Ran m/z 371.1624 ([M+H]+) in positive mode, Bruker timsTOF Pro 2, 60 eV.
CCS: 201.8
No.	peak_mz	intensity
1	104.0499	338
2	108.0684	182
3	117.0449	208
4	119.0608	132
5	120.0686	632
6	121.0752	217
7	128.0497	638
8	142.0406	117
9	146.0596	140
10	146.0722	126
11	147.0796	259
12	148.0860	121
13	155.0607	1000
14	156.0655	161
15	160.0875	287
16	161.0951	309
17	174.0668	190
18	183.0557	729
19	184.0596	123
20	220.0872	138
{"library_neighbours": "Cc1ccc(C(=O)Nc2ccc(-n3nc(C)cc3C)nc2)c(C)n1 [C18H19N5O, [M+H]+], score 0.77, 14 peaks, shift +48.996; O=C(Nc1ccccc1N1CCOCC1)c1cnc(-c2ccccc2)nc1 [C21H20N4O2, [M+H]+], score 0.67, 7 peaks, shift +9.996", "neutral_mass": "370.1542", "candidate_formulas": "C15H23ClF4N4 (+1.0 ppm), C21H18N6O (+2.5 ppm), C15H31ClN2O2S2 (+9.7 ppm); 83 CHNOPSFCl formulas within 10 ppm", "formula": "C21H18N6O", "fragments": "183.0557 C11H7N2O+, 160.0875 C9H10N3+, 155.0607 C10H7N2+", "smiles": "Cc1cc(C)n(-c2ccc(NC(=O)c3cnc(-c4ccccc4)nc3)cn2)n1"}
